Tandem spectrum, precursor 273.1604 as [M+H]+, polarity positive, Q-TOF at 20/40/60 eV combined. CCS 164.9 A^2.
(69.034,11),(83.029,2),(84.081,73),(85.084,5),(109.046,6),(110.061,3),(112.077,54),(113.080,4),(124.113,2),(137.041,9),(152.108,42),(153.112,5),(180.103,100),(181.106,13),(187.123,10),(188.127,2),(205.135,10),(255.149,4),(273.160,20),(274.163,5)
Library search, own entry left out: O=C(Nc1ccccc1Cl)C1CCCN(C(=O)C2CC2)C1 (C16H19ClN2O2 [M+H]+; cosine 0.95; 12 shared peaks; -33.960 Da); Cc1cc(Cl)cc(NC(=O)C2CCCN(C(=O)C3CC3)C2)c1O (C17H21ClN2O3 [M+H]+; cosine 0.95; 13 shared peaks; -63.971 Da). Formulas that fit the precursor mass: C16H20N2O2 (+2.4 ppm), C13H24ClF3 (+4.6 ppm), C11H20F4N2O (+7.2 ppm); 13 CHNOPSFCl formulas within 10 ppm. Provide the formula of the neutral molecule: C16H20N2O2. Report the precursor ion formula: C16H21N2O2+. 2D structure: O=C(Nc1ccccc1)C1CCN(C(=O)C2CC2)CC1.
